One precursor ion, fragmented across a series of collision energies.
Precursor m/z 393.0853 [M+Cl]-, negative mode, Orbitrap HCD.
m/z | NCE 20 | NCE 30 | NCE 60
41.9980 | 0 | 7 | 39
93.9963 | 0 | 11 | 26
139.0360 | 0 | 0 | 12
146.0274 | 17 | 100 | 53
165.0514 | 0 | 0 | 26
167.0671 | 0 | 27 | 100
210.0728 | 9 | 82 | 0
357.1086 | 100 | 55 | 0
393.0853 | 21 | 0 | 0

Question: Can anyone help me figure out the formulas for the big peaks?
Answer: 357.1086 C16H19F2N2O3S-, 146.0274 C5H8NO2S-, 139.0360 C8H5F2-, 93.9963 CH4NO2S-, 41.9980 CNO-
Question: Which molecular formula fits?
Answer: C16H20F2N2O3S
Question: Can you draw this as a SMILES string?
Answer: CC1(c2ccc(F)c(F)c2)CC1C(=O)NC1CC(NS(C)(=O)=O)C1
